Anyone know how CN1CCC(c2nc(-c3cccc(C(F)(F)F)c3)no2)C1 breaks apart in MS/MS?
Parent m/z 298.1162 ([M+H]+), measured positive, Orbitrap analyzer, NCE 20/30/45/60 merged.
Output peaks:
42.034:11[C2H4N+] 44.049:10[C2H6N+] 55.054:12[C4H7+] 69.033:28 82.065:23[C5H8N+] 84.081:82[C5H10N+] 94.065:6 112.075:55 145.027:4[C7H4F3+] 213.028:3[C9H4F3N2O+] 298.116:100[C14H15F3N3O+]
